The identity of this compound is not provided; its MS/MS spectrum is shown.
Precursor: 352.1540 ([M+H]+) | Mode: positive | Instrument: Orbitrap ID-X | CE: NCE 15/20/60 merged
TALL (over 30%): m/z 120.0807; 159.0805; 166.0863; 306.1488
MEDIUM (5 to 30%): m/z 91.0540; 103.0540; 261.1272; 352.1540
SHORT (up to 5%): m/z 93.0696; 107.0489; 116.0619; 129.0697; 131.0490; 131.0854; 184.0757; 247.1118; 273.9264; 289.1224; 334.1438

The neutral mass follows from [M+H]+ as 352.1540 - 1.0073 = 351.1467 Da.
5 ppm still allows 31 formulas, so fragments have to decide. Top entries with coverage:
C21H21NO4 -1.0 ppm, 100%
C12H23FN5O4P -1.3 ppm, 99%
C16H22ClN5O2 +1.5 ppm, 82%
C14H21N7O2S -2.9 ppm, 96%
Most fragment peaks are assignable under C21H21NO4, so it is kept (-1.0 ppm, RDBE 12).
Fragment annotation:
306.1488 C20H20NO2+, loss of formic acid (or H2O + CO) (CH2O2)
166.0863 C9H12NO2+, loss of C12H10O2
159.0805 C11H11O+, loss of C10H11NO3
120.0807 C8H10N+, loss of C13H12O4; phenylalanine immonium
103.0540 C8H7+, loss of C13H15NO4
Possible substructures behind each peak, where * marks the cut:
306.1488 *C(Cc1ccccc1)NC(=O)Cc1coc2cc(C)c(C)cc12
166.0863 *NC(Cc1ccccc1)C(=O)O
159.0805 *Cc1coc2cc(C)c(C)cc12
120.0807 *NC(*)Cc1ccccc1
Taken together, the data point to Cc1cc2occ(CC(=O)NC(Cc3ccccc3)C(=O)O)c2cc1C (C21H21NO4).
